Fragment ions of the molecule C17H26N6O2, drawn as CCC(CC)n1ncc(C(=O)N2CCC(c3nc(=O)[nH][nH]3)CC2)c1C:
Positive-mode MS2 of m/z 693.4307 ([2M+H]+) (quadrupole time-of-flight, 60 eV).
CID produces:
109.0410 (307, C5H5N2O+), 179.1183 (999, C10H15N2O+), 180.0803 (48), 181.1233 (56), 347.2177 (111, C17H27N6O2+)
